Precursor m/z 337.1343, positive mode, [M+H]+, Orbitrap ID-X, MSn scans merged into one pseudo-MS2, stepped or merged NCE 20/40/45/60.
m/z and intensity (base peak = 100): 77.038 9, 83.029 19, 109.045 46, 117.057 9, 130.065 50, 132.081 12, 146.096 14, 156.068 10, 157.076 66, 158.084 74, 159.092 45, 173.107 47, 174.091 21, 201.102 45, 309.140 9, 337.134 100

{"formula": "C20H17FN2O2", "groups": "amide; benzene ring; aryl fluoride", "smiles": "Cc1cc(-c2ccc3c(c2)CCN3C(=O)Cc2ccc(F)cc2)on1", "name": "2-(4-FLUOROPHENYL)-1-[5-(3-METHYL-1,2-OXAZOL-5-YL)-2,3-DIHYDRO-1H-INDOL-1-YL]ETHAN-1-ONE"}
